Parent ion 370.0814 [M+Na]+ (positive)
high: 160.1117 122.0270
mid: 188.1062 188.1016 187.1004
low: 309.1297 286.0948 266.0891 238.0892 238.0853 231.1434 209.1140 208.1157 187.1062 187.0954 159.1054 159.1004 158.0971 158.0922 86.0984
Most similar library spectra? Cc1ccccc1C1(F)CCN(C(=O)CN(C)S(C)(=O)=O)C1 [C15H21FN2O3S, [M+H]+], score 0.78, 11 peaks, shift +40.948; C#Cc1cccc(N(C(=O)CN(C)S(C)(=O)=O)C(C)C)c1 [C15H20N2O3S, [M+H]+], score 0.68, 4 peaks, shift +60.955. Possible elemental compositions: C20H9N7 (+0.7 ppm), C16H14FN3O5 (+1.2 ppm), C12H19ClN5O3P (+2.2 ppm), C12H27ClNO2PS2 (+3.6 ppm), C8H17Cl2F2N9 (-8.7 ppm); 91 CHNOPSFCl formulas within 10 ppm. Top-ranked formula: C16H14FN3O5. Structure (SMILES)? COC(=O)Nc1cc(NC(=O)Cc2ccc([N+](=O)[O-])cc2)ccc1F. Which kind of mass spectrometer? Bruker timsTOF Pro 2. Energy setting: 40 eV. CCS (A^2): 191.1.
